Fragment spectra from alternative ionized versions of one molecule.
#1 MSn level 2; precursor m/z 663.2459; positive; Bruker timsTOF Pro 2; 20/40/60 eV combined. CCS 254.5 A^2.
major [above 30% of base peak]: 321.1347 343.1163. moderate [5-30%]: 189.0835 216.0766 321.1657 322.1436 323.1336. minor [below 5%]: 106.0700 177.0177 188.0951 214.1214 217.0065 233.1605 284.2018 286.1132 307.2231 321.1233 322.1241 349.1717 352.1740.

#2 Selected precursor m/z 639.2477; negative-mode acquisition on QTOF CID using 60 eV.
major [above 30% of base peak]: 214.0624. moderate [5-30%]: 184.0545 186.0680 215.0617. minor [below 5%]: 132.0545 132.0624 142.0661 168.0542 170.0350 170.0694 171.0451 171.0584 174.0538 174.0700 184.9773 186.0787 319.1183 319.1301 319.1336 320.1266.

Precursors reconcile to 320.1283 from 663.2459 as [2M+Na]+, 320.1275 from 639.2477 as [2M-H]-.
Formula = C18H16N4O2
Fragments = from the [2M+Na]+ precursor, 343.1163 C18H16N4NaO2+, 216.0766 C11H10N3O2+
Smiles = O=C(Nc1ccc2c[nH]nc2c1)C1CC(=O)N(c2ccccc2)C1
Name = N-(2H-indazol-6-yl)-5-oxo-1-phenylpyrrolidine-3-carboxamide
